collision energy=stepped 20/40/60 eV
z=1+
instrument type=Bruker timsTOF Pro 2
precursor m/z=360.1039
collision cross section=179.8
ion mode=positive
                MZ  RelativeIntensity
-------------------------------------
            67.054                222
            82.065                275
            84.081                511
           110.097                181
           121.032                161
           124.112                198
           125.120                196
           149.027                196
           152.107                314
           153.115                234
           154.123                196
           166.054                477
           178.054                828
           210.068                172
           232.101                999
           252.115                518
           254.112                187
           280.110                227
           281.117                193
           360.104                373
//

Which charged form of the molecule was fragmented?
[M+H]+
Q: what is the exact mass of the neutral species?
359.0958
State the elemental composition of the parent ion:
C16H23ClNO4S+
What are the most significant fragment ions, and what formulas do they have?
252.115 C14H19ClNO+, 232.101 C10H18NO3S+, 178.054 C6H12NO3S+, 166.054 C5H12NO3S+, 84.081 C5H10N+
What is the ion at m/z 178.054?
C6H12NO3S+
Name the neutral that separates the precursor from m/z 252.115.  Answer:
C2H4O3S
Class-specific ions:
84.081 = tetrahydropyridinium (piperidine type)
Molecular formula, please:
C16H22ClNO4S
What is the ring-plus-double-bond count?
6
Detected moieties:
amide, benzene ring, piperidine, aryl chloride
Please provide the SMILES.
C1(Oc2ccccc2Cl)CCN(C(=O)C(C)(C)S(C)(=O)=O)CC1
